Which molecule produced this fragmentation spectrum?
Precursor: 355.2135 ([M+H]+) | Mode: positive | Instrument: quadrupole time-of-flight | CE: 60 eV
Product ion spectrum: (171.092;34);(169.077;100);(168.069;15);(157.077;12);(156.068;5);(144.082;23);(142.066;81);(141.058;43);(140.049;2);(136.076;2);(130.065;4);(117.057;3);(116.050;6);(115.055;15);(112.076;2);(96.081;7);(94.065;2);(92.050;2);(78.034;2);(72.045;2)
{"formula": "C20H26N4O2", "smiles": "CN(C)C(=O)CC1(O)CCCN(Cc2ccc(-c3ccccn3)nc2)C1"}
